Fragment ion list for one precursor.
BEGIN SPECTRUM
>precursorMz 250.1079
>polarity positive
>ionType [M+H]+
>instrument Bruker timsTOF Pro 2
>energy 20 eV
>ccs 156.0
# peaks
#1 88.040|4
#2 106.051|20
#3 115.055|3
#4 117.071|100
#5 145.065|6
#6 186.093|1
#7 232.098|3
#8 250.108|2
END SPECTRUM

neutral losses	H2O (water) to 232.098
formula	C13H15NO4
smiles	O=C(NC(CO)C(=O)O)C1Cc2ccccc2C1
name	(2S)-2-[(2,3-dihydro-1H-inden-2-yl)formamido]-3-hydroxypropanoic acid
